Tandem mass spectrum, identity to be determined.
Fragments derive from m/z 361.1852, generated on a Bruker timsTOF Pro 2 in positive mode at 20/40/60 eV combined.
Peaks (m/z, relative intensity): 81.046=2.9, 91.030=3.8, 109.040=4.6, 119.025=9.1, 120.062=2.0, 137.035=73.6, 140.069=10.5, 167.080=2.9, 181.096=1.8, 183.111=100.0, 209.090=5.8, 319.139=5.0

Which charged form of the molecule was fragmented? [M+H]+. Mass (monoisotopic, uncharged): 360.1773. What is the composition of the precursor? C16H24F3N4O2+. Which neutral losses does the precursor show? C3H6 (propene) to 319.139. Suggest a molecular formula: C16H23F3N4O2. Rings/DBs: 6. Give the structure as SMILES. CC(C)Oc1ncccc1NC(=O)N1CCN(C(C)C(F)(F)F)CC1. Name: N-[2-(propan-2-yloxy)pyridin-3-yl]-4-(1,1,1-trifluoropropan-2-yl)piperazine-1-carboxamide.
